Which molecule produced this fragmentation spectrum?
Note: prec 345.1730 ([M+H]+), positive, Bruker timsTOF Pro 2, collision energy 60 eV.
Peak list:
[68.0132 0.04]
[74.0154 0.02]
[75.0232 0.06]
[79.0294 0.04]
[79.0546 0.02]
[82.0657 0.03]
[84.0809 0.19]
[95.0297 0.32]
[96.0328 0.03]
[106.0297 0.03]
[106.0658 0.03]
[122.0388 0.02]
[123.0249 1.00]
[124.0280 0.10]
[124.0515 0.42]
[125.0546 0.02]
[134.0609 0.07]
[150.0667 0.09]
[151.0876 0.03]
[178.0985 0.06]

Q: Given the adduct [M+H]+, what is the neutral mass? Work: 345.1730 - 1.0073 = 344.1657 Da.
The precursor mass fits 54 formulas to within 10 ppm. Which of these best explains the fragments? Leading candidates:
C15H22F2N4O3 -0.8 ppm, 99%
C16H26FN2O3P -2.3 ppm, 99%
C18H21FN4O2 +2.5 ppm, 99%
C17H26ClFN2O2 -2.8 ppm, 100%
C15H25FN4O2S -7.3 ppm, 100%
C17H26ClFN2O2 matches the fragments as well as C18H21FN4O2; still, the formula is C18H21FN4O2 (+2.5 ppm, RDBE 10).
Main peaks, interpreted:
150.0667 C7H8N3O+, loss of C11H14FNO
123.0249 C7H4FO+, loss of C11H18N4O
95.0297 C6H4F+, loss of C12H18N4O2
84.0809 C5H10N+, loss of C13H12FN3O2; tetrahydropyridinium (piperidine type)
79.0294 C4H3N2+, loss of C14H19FN2O2
75.0232 C6H3+, loss of C12H19FN4O2
68.0132 C3H2NO+, loss of C15H20FN3O
Cleavage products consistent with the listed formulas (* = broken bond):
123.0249 *C(=O)c1ccccc1F
95.0297 *c1ccccc1F
84.0809 *C1CCN(*)CC1
79.0294 *c1cc(*)ncn1
Final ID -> C(=O)(NC1CCN(c2cc(OCC)ncn2)CC1)c1ccccc1F | C18H21FN4O2
